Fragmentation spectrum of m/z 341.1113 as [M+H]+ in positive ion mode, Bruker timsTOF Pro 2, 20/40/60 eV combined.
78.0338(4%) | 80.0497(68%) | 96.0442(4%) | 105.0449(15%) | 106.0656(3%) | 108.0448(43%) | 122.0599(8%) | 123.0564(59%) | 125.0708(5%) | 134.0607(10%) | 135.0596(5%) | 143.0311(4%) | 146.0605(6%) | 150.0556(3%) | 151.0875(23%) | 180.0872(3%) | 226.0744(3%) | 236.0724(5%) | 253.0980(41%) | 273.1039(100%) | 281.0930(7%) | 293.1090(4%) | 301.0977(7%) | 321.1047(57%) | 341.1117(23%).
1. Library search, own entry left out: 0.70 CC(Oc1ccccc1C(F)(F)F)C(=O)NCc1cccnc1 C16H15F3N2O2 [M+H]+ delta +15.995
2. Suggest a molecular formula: C16H15F3N2O3
3. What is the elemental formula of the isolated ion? C16H16F3N2O3+
4. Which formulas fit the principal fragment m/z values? 321.1047 C16H15F2N2O3+; 301.0977 C16H14FN2O3+; 281.0930 C16H13N2O3+; 273.1039 C15H14FN2O2+; 146.0605 C9H8NO+; 108.0448 C6H6NO+; 105.0449 C6H5N2+; 80.0497 C5H6N+
5. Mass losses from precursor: FH (hydrogen fluoride) to 321.1047
6. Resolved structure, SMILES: CC(Oc1ccccc1C(F)(F)F)C(=O)NCc1ccnc(O)c1
7. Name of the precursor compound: N-[(2-hydroxypyridin-4-yl)methyl]-2-[2-(trifluoromethyl)phenoxy]propanamide
